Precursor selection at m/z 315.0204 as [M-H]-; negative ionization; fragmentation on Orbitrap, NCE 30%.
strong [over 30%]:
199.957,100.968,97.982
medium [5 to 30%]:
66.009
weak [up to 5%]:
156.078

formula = C8H11F3N4O2S2
smiles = CC(CO)CNC(=O)Nc1nnc(SC(F)(F)F)s1
